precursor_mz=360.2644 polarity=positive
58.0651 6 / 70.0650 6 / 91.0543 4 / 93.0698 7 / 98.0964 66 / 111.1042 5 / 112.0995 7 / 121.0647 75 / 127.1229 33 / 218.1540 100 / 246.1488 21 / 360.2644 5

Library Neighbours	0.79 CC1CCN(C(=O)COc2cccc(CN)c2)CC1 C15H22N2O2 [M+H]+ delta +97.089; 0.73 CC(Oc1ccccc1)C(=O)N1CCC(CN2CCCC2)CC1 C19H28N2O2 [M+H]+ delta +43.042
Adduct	[M+H]+
Neutral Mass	359.2573
Formula	C21H33N3O2
Smiles	Cc1ccccc1OCC(=O)N1CCC(CN2CCN(C)CC2C)CC1
Instrument	Orbitrap ID-X
Collision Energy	45% (normalized)
